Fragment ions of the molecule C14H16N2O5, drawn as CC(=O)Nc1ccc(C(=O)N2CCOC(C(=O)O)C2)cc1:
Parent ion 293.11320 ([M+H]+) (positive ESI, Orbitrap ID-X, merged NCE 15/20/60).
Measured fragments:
#Ion m/z	Rel. Int.
65.03873	28
92.04976	116
110.06047	37
120.04481	837
121.02878	78
162.05492	1000
247.10789	21
293.11335	111
